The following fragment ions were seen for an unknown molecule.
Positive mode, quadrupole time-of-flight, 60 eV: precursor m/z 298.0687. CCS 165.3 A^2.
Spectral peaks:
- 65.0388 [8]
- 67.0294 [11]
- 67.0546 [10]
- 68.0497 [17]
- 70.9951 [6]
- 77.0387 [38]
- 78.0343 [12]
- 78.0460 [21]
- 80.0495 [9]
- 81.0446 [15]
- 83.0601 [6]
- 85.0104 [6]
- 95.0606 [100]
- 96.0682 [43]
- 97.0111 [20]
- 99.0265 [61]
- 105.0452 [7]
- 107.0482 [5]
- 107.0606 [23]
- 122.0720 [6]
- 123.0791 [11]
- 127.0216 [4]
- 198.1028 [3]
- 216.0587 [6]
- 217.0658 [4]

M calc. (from [M+H]+): 298.0687 - 1.0073 = 297.0614 Da
Formula: C12H15N3O2S2, +2.9 ppm, RDBE 7 (one of 50 candidates at 10 ppm).
Explained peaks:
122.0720 C6H8N3+, loss of C6H8O2S2
107.0606 C6H7N2+, loss of C6H9NO2S2
105.0452 C6H5N2+, loss of C6H11NO2S2
99.0265 C5H7S+, loss of C7H9N3O2S
97.0111 C5H5S+, loss of C7H11N3O2S
95.0606 C5H7N2+, loss of C7H9NO2S2
85.0104 C4H5S+, loss of C8H11N3O2S
78.0343 C5H4N+, loss of C7H12N2O2S2
Hence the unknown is CCc1ccc(S(=O)(=O)Nc2nc(C)cc(C)n2)s1, corresponding to C12H15N3O2S2.
